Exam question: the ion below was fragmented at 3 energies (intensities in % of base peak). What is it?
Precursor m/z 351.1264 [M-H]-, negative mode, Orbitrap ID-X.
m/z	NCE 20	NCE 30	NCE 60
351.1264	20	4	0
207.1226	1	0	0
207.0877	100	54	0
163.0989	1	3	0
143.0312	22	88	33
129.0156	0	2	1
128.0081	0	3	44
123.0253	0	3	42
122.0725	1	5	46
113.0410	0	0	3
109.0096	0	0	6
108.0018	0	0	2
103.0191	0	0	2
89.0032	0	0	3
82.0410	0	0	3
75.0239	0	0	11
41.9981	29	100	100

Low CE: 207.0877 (C9H11N4O2-) most intense. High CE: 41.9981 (CNO-) most intense.
Top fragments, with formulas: 207.0877 C9H11N4O2-, 143.0312 C7H5F2O-, 128.0081 C6H2F2O-, 123.0253 C7H4FO-, 122.0725 C6H8N3-, 41.9981 CNO-. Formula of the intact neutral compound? C16H18F2N4O3. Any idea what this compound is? 2,6-difluoro-3-methoxy-N-{[(2R,5S)-5-(3-methyl-1H-1,2,4-triazol-5-yl)oxolan-2-yl]methyl}benzamide. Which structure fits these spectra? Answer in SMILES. COc1ccc(F)c(C(=O)NCC2CCC(c3n[nH]c(C)n3)O2)c1F.
